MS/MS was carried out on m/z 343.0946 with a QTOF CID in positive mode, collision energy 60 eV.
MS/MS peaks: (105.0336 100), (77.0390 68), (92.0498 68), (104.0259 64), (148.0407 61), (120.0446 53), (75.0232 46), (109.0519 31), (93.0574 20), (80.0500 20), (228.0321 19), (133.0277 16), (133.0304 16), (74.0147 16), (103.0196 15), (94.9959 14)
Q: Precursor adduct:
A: [M+H]+
Q: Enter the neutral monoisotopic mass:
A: 342.0886
Q: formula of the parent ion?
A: C14H19N2O6S+
Q: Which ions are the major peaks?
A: 105.0336 C7H5O+; 104.0259 C7H4O+; 77.0390 C6H5+
Q: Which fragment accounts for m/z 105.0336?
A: C7H5O+
Q: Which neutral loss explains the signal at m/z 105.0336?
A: C7H14N2O5S
Q: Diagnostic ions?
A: 105.0336 = benzoyl; 77.0390 = phenyl
Q: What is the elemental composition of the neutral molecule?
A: C14H18N2O6S
Q: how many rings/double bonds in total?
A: 7
Q: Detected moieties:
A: carboxylic acid, amide, methoxy, sulfonamide, benzene ring
Q: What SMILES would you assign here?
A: CNS(=O)(=O)c1cc(C(=O)N(CC(=O)O)C2CC2)ccc1OC
